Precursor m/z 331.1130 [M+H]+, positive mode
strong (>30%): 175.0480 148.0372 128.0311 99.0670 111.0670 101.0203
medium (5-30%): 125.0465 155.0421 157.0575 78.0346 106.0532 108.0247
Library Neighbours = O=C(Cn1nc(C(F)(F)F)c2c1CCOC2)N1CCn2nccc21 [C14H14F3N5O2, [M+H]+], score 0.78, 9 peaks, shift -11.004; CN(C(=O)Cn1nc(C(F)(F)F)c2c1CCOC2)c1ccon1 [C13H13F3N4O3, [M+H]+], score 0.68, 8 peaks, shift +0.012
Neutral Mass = 330.1052
Formula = C12H13F3N6O2
Fragments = 175.0480 C7H6F3N2+; 157.0575 C7H7F2N2+; 155.0421 C7H5F2N2+; 111.0670 C4H7N4+; 99.0670 C3H7N4+
Smiles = Cn1cnnc1NC(=O)Cn1nc(C(F)(F)F)c2c1CCOC2
Instrument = Bruker timsTOF Pro 2
Collision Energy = 60 eV
Ccs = 169.5
